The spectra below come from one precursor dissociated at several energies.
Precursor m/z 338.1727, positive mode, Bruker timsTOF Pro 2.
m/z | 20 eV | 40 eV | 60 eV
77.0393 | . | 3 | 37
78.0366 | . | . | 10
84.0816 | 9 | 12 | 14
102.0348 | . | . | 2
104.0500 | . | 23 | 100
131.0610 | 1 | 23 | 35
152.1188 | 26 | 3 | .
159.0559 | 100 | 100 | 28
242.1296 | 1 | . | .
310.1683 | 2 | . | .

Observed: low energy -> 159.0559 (C9H7N2O+) base peak; high energy -> 104.0500 (C7H6N+) base peak.
ADDUCT: [M+H]+
FRAGMENTS: 159.0559 C9H7N2O+, 152.1188 C8H14N3+, 131.0610 C8H7N2+, 104.0500 C7H6N+, 84.0816 C5H10N+, 77.0393 C6H5+
FORMULA: C17H19N7O
SMILES: Cc1cc(C(=O)N2CCCC(n3cccn3)C2)ccc1-n1cnnn1
